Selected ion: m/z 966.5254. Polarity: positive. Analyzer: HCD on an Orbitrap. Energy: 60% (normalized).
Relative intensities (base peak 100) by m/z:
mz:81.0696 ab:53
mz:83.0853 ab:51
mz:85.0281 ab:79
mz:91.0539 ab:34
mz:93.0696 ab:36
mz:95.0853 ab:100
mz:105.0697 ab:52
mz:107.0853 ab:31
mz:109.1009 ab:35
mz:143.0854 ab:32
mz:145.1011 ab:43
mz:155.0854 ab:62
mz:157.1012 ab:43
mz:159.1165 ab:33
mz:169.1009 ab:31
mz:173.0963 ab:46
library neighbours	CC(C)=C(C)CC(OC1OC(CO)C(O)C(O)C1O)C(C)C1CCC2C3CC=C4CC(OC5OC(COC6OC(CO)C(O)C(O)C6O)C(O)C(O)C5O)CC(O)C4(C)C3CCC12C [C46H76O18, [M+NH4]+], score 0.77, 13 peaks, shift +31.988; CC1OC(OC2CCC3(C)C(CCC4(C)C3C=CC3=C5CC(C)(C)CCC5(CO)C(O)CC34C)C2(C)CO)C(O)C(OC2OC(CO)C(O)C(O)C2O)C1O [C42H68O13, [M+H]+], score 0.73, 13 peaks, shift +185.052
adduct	[M+NH4]+
formula	C46H76O20
fragments	95.0853 C7H11+; 93.0696 C7H9+; 85.0281 C4H5O2+; 83.0853 C6H11+; 81.0696 C6H9+
class	Steroidal glycosides
smiles	C1CC2(C)C(C(C)C(O)CC(C)=C(C)C)CCC2C2C3OC3C3(O)CC(OC4OC(CO)C(OC5OC(CO)C(OC6OC(CO)C(O)C(O)C6O)C(O)C5O)C(O)C4O)CC(O)C3(C)C12
